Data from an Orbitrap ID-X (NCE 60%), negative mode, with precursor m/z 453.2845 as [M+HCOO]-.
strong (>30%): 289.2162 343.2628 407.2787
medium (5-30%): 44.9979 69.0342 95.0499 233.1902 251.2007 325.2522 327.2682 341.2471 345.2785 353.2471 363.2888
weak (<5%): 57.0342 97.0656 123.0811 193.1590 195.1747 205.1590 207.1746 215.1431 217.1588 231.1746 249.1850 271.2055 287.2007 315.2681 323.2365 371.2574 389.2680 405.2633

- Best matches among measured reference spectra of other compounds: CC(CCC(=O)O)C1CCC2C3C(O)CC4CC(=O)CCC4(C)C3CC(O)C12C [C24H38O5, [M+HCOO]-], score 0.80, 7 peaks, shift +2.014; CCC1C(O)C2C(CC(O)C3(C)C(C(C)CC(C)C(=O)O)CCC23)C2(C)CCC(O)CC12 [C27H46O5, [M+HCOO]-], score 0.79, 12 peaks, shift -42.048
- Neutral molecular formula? C24H40O5
- Major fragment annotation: 407.2787 C24H39O5-; 343.2628 C23H35O2-; 289.2162 C19H29O2-; 95.0499 C6H7O-; 69.0342 C4H5O-
- Compound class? Lipids and lipid-like molecules > Steroids and steroid derivatives > Bile acids, alcohols and derivatives
- NP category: Terpenoids / Steroids / Cholane steroids
- Identify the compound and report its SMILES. CC(CCC(=O)O)C1CCC2C3C(O)CC4CC(O)CCC4(C)C3CC(O)C12C
- Title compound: cholic acid
